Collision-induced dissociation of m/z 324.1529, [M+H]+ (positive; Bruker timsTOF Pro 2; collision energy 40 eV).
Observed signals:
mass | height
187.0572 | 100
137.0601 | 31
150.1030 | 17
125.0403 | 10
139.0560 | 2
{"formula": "C16H19F2N3O2", "smiles": "C(F)(F)Oc1cc(CN(C)c2nc(C)cc(C)n2)ccc1OC", "name": "N-{[3-(difluoromethoxy)-4-methoxyphenyl]methyl}-N,4,6-trimethylpyrimidin-2-amine"}
